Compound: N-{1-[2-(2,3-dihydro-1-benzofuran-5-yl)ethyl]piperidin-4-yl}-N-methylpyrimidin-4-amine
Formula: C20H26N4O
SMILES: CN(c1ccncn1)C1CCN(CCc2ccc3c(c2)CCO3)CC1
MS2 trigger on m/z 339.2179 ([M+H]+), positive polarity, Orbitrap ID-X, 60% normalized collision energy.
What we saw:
mz,intensity
147.0807,100
119.0857,6
91.0543,6
107.0492,2
